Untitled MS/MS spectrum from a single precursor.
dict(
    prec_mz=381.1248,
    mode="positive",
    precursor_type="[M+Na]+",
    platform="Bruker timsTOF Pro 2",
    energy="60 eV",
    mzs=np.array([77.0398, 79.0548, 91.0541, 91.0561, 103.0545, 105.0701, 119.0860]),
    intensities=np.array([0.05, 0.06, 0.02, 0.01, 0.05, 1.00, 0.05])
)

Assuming [M+Na]+, what neutral mass results? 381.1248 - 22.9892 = 358.1356 Da.
Tolerance 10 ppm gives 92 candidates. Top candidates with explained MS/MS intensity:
C19H19F5O -0.1 ppm, 100%
C27H18O -0.5 ppm, 100%
C19H22N2O3S +1.3 ppm, 100%
C22H18F4 +3.1 ppm, 100%
Both C19H22N2O3S and C27H18O annotate the same product ions, yet the formula is C19H22N2O3S (+1.3 ppm, RDBE 10).
Fragment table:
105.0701 C8H9+, loss of C11H13N2NaO3S
103.0545 C8H7+, loss of C11H15N2NaO3S
79.0548 C6H7+, loss of C13H15N2NaO3S
77.0398 C6H5+, loss of C13H17N2NaO3S; phenyl
Which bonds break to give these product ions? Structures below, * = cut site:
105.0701 *C(*)c1ccccc1C
103.0545 *C(*)c1ccccc1C
79.0548 *c1ccccc1*
77.0398 *c1ccccc1*
The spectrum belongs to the C19H22N2O3S compound Cc1ccccc1C(NS(=O)(=O)Cc1noc2ccccc12)C(C)C.
